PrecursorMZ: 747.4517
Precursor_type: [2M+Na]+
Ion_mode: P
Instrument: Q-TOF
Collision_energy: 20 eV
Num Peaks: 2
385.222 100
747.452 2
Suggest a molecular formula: C19H30N4O3
